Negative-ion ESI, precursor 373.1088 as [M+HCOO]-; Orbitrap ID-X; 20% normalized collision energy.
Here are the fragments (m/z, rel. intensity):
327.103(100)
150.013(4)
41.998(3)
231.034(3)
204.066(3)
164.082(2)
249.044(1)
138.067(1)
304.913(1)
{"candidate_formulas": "C15H16N6OS (-0.1 ppm), C22H16O3 (+2.0 ppm), C13H26FO2PS2 (+3.1 ppm), C12H17FN6O2S (-3.6 ppm), C13H23Cl2FN2O2 (-4.5 ppm); 33 CHNOPSFCl formulas within 5 ppm", "formula": "C15H16N6OS", "smiles": "Cc1cc(C(=O)NC2CN(c3ncnc4ccsc34)C2)n(C)n1"}
